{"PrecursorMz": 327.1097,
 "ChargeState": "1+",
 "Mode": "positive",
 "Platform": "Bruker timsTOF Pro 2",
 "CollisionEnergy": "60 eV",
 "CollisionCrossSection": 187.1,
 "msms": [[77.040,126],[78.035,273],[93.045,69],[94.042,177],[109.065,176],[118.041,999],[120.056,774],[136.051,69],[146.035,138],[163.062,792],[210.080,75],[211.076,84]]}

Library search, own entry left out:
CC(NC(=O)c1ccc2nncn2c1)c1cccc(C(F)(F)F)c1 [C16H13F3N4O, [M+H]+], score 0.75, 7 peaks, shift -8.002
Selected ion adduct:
[M+H]+
Formula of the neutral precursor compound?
C16H14N4O4
Which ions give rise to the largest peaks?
163.062 C7H7N4O+; 146.035 C7H4N3O+; 120.056 C6H6N3+; 118.041 C6H4N3+; 109.065 C7H9O+; 77.040 C6H5+
Give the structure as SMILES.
COc1ccc(C(NC(=O)c2ccc3nncn3c2)C(=O)O)cc1
